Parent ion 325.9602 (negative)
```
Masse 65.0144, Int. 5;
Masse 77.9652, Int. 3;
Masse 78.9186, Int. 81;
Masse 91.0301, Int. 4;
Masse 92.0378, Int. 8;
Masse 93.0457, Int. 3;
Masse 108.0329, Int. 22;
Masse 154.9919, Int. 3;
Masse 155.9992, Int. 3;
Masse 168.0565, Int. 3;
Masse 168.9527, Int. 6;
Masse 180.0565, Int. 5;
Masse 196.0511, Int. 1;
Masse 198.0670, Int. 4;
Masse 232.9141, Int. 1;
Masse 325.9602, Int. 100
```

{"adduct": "[M-H]-", "formula": "C11H10BrN3O2S", "fragments": "168.9527 C6H4BrN-, 93.0457 C5H5N2-, 92.0378 C5H4N2-, 91.0301 C5H3N2-, 78.9186 Br-", "diagnostic_ions": "78.9186 = bromide", "smiles": "NS(=O)(=O)c1cnccc1Nc1cccc(Br)c1", "name": "4-(3-bromoanilino)-3-pyridinesulfonamide", "instrument": "Orbitrap ID-X, MSn scans merged into one pseudo-MS2", "collision_energy": "NCE 20/40/45/60 merged"}
